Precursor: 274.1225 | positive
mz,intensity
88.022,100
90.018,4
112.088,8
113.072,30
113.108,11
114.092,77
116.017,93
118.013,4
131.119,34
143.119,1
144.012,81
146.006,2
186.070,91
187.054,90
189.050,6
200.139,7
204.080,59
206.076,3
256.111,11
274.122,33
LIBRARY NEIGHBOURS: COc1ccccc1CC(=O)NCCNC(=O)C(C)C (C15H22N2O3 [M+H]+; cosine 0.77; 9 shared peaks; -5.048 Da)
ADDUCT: [M+H]+
NEUTRAL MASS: 273.1147
FORMULA: C11H19N3O3S
PRECURSOR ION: C11H20N3O3S+
FRAGMENTS: 204.080 C7H14N3O2S+; 187.054 C7H11N2O2S+; 186.070 C7H12N3OS+; 144.012 C5H6NO2S+; 131.119 C6H15N2O+; 116.017 C4H6NOS+; 114.092 C6H12NO+; 88.022 C3H6NS+
GROUPS: amide, lactam, thioether
SMILES: CC(C)C(=O)NCCNC(=O)CN1CSCC1=O
INSTRUMENT: Bruker timsTOF Pro 2
COLLISION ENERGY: 20/40/60 eV combined
CCS: 161.1
